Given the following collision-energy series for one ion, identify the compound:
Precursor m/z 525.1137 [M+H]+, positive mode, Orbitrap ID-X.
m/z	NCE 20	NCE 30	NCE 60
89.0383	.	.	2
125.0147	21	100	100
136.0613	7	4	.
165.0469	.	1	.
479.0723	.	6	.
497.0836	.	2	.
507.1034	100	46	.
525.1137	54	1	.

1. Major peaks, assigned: 507.1034 C23H19ClF3N4O4+
2. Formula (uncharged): C23H20ClF3N4O5
3. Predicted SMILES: Cn1c(=O)n(CCCO)c(=O)c2c1nc(Oc1cccc(OC(F)(F)F)c1)n2Cc1ccc(Cl)cc1
